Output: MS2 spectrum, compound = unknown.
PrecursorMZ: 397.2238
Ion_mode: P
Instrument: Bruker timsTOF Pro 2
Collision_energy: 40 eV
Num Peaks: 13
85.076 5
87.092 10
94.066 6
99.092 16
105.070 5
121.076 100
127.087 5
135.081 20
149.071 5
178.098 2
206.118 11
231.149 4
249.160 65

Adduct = [M+H]+
Neutral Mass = 396.2161
Precursor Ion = C22H29N4O3+
Fragments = 249.160 C14H21N2O2+, 206.118 C12H16NO2+, 135.081 C9H11O+, 121.076 C7H9N2+, 99.092 C5H11N2+
Formula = C22H28N4O3
Rdbe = 11
Groups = amide, benzene ring, piperazine, pyrazole
Smiles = Cc1cc(C)cc(OCC(=O)N2CCN(C(=O)C3CCc4[nH]ncc4C3)CC2)c1
